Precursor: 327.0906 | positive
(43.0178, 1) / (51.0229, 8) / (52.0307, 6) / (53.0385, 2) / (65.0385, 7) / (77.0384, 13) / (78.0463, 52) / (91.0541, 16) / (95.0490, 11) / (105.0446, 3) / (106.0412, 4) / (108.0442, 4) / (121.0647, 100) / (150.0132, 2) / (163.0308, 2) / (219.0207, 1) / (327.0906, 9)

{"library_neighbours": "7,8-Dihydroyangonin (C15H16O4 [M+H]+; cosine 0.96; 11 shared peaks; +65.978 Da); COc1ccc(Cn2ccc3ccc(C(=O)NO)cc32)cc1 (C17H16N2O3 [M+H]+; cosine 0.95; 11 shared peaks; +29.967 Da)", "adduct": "[M+H]+", "candidate_formulas": "C16H14N4O2S (-1.3 ppm), C10H20Cl2N6S (-4.3 ppm), C8H13ClF2N8O2 (+4.7 ppm), C13H15FN4O3S (-4.8 ppm), C7H14F4N4O6 (-5.0 ppm); 40 CHNOPSFCl formulas within 5 ppm", "formula": "C16H14N4O2S", "fragments": "121.0647 C8H9O+; 95.0490 C6H7O+; 91.0541 C7H7+; 78.0463 C6H6+; 77.0384 C6H5+", "diagnostic_ions": "121.0647 = methoxybenzyl; 91.0541 = benzyl/tropylium; 77.0384 = phenyl", "smiles": "COc1ccc(Cc2nn3c(-c4ccoc4C)nnc3s2)cc1", "instrument": "Orbitrap ID-X, MSn scans merged into one pseudo-MS2", "collision_energy": "stepped or merged NCE 20/40/45/60"}
